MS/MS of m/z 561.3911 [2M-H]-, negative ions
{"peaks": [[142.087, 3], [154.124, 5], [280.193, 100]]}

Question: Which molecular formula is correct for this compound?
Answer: C16H27NO3
Question: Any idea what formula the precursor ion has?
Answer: C32H53N2O6-
Question: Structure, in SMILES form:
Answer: O=C(O)C(CNC(=O)C1CCCCCCC1)CC1CC1
Question: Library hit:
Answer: 3-(cyclooctylformamido)-2-(cyclopropylmethyl)propanoic acid
Question: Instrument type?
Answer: Bruker timsTOF Pro 2
Question: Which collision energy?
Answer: 40 eV
Question: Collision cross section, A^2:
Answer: 240.5
